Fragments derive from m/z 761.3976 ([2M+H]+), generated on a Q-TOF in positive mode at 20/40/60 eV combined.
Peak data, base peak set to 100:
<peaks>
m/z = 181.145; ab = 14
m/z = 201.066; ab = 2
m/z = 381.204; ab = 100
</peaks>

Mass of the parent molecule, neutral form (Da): 380.1961
Neutral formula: C20H24N6O2
Fragmentation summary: 381.204 C20H25N6O2+, 181.145 C9H17N4+
Proposed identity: 3-(4-ethyl-4H-1,2,4-triazol-3-yl)-1-[3-(4-methoxyphenyl)-1H-pyrazole-5-carbonyl]piperidine
Enter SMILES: CCn1cnnc1C1CCCN(C(=O)c2cc(-c3ccc(OC)cc3)n[nH]2)C1
